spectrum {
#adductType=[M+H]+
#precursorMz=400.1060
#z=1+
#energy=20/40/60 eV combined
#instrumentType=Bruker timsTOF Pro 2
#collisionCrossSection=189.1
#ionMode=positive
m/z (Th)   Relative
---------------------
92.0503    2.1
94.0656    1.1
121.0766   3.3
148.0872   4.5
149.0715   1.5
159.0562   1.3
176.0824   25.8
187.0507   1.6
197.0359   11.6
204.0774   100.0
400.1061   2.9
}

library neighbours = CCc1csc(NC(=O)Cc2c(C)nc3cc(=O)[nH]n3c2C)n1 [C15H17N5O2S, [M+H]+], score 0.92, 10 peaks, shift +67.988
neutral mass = 399.0977
formula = C16H16F3N5O2S
precursor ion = C16H17F3N5O2S+
fragments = 197.0359 C6H8F3N2S+; 148.0872 C8H10N3+
smiles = Cc1csc(N(CC(F)(F)F)C(=O)Cc2c(C)nc3cc(=O)[nH]n3c2C)n1
